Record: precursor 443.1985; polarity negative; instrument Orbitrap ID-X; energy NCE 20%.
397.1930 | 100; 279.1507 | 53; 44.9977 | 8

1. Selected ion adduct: [M+HCOO]-
2. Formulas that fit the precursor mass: C23H27FN2O3 (-0.7 ppm), C24H31O3P (-2.0 ppm), C11H30N10O2S2 (+2.1 ppm), C20H34ClF3S (-4.7 ppm); 42 CHNOPSFCl formulas within 5 ppm
3. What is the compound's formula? C23H27FN2O3
4. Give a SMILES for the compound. O=C(NCC(C)(O)c1ccc(F)cc1)C1CCCN(C(=O)Cc2ccccc2)C1
